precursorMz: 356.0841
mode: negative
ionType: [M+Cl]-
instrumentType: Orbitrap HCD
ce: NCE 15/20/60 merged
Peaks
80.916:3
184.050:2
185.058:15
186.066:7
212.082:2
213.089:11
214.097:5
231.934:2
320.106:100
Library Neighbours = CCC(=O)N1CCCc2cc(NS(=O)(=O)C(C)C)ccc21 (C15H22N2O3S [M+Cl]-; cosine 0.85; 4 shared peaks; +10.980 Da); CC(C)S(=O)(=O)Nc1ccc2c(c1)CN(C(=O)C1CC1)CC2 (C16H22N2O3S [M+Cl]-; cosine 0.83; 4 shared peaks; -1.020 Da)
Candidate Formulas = C15H19N3O3S (0.0 ppm), C12H23ClF3NOS (+1.9 ppm), C10H22F3N3OS2 (-2.9 ppm), C15H17ClFN5 (-3.0 ppm), C9H22Cl2FN5O2 (+3.9 ppm); 26 CHNOPSFCl formulas within 5 ppm
Formula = C15H19N3O3S
Precursor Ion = C15H19ClN3O3S-
Smiles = CCCS(=O)(=O)Nc1cccc(-c2ccc(OCC)nn2)c1
